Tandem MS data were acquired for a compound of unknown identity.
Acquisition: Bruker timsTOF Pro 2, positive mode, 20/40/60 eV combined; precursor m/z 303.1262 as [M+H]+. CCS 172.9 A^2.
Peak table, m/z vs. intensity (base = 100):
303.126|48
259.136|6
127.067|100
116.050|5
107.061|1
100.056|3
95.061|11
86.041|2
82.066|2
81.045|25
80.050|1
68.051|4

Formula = C15H15FN4O2
Smiles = Cc1ccccc1-c1noc(=O)n1Cc1cnn(CCF)c1
